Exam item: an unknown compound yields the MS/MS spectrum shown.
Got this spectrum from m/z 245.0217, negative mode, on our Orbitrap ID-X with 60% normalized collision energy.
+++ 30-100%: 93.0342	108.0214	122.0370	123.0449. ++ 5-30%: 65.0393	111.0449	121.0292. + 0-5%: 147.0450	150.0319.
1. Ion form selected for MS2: [M+Cl]-
2. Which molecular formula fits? C10H10O5
3. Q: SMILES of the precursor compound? CC1OC(=O)c2c(O)ccc(O)c2C1O
